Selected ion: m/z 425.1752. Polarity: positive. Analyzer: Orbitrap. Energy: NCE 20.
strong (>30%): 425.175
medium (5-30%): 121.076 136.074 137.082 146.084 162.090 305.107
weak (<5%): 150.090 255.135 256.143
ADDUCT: [M+H]+
FORMULA: C21H24N6O2S
NAME: 5-(4-ETHYLBENZENESULFONYL)-2-[4-(PYRIDIN-2-YL)PIPERAZIN-1-YL]PYRIMIDIN-4-AMINE
SMILES: CCc1ccc(S(=O)(=O)c2cnc(N3CCN(c4ccccn4)CC3)nc2N)cc1
